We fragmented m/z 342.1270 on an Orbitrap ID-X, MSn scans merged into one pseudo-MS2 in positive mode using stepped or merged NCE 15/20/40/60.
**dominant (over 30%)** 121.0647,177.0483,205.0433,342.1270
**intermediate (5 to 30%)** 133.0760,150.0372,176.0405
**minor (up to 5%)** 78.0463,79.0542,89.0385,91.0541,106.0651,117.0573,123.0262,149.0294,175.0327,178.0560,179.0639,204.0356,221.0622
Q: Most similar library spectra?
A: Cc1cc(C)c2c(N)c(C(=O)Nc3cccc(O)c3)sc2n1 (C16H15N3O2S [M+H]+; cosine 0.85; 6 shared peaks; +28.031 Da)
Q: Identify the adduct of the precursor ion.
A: [M+H]+
Q: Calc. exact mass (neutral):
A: 341.1198
Q: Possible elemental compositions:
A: C18H19N3O2S (-0.2 ppm), C12H18F3N3O5 (-0.4 ppm), C13H22F2NO5P (-1.9 ppm); 31 CHNOPSFCl formulas within 5 ppm
Q: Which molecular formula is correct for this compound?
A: C18H19N3O2S
Q: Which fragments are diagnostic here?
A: 121.0647 = methoxybenzyl
Q: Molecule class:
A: Organoheterocyclic compounds > Thienopyridines
Q: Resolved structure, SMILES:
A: COc1ccc(CNC(=O)c2sc3nc(C)cc(C)c3c2N)cc1
